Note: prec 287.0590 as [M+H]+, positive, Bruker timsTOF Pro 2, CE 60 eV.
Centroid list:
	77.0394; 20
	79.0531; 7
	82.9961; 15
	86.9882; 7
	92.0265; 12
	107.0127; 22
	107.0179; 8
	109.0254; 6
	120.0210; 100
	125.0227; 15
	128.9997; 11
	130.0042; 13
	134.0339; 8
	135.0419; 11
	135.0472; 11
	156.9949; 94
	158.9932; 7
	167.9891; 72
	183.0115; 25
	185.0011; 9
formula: C12H14O6S
precursor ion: C12H15O6S+
diagnostic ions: 77.0394 = phenyl
rdbe: 6
smiles: COC(=O)CCS(=O)(=O)c1ccc2c(c1)OCCO2
